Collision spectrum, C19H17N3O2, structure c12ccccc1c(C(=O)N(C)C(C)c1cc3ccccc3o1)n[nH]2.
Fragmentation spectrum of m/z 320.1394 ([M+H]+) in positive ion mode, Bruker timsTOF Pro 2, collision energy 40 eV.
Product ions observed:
+++ (above 30% of base peak): [145.065 [C10H9O+]]
++ (5-30%): [115.054 [C9H7+] 117.070 [C9H9+] 145.040 [C8H5N2O+]]
+ (below 5%): [91.054 [C7H7+] 127.054 [C10H7+]]
Ion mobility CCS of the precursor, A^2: 254.1
